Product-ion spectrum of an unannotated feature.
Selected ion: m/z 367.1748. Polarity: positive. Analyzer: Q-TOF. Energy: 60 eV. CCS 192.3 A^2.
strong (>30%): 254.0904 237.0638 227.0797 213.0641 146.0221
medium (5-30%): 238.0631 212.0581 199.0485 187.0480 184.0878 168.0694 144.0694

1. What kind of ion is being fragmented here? [M+H]+
2. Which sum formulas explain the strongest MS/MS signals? 254.0904 C12H11F3N3+, 237.0638 C12H8F3N2+, 146.0221 C6H3F3N+
3. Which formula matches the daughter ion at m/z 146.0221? C6H3F3N+
4. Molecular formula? C18H21F3N4O
5. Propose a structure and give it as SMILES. FC(F)(F)c1ccc(-n2nc(C)c(CC(=O)NC(C)C3CC3)c2C)nc1
